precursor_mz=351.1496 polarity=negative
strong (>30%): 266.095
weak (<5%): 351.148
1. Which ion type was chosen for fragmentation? [M-H]-
2. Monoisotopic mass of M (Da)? 352.1569
3. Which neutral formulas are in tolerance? C16H24N4O3S (-0.1 ppm), C17H30Cl2O3 (-0.9 ppm), C15H26ClFN2O4 (+1.0 ppm), C13H22F2N4O5 (+3.0 ppm), C17H25N2O4P (+4.8 ppm); 27 CHNOPSFCl formulas within 5 ppm
4. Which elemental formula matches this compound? C16H24N4O3S
5. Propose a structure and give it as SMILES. CC(C)NC(=O)NS(=O)(=O)c1cnccc1NC1CC2CCC1C2
6. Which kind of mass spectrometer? Orbitrap ID-X
7. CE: NCE 20%
